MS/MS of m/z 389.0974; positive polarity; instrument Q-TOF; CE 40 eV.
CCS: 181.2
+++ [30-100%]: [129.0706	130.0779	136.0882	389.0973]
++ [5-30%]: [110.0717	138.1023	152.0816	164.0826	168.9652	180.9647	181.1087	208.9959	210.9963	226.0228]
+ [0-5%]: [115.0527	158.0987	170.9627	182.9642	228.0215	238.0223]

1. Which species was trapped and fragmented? [M+H]+
2. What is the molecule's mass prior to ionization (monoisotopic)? 388.0899
3. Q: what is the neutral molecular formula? C18H21BrN4O
4. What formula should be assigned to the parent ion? C18H22BrN4O+
5. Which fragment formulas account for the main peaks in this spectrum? 136.0882 C7H10N3+, 130.0779 C10H10+, 129.0706 C10H9+
6. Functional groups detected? amide, benzene ring, aryl bromide
7. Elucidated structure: Cc1nnc2n1CC(C(=O)NCC1(c3ccccc3Br)CC1)CC2
